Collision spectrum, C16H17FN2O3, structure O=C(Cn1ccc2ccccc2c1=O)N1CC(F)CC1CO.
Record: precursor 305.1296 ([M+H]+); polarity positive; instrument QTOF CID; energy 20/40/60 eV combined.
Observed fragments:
82.065:10 = C5H8N+ | 102.071:39 = C5H9FN+ | 128.050:100 = C9H6N+ | 158.061:72 = C7H9FNO2+ | 186.056:71 | 187.055:4
287.121:20 = C16H16FN2O2+
